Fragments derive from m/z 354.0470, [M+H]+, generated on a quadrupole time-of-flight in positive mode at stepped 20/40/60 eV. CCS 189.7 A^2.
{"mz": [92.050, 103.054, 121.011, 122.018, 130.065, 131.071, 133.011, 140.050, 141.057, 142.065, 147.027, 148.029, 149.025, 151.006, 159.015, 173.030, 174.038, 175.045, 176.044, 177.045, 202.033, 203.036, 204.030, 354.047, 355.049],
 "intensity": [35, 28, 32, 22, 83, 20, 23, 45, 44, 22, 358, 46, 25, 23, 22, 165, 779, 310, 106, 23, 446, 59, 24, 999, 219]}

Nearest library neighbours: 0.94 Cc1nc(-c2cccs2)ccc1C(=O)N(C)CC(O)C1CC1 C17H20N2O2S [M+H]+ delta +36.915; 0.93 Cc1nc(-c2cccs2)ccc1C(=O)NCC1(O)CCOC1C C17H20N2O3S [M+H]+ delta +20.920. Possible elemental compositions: C9H21Cl2N3O3S2 (-1.2 ppm), C15H15NO5S2 (+1.6 ppm), C7H15Cl2F2N7OS (-1.9 ppm), C18H12ClN3OS (+2.2 ppm), C16H14ClFNO3P (+3.8 ppm); 124 CHNOPSFCl formulas within 10 ppm. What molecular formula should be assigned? C18H12ClN3OS. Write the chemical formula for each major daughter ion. 202.033 C11H8NOS+, 174.038 C10H8NS+, 173.030 C10H7NS+, 92.050 C6H6N+. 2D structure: Cc1nc(-c2cccs2)ccc1C(=O)Nc1ccc(Cl)c(C#N)c1.
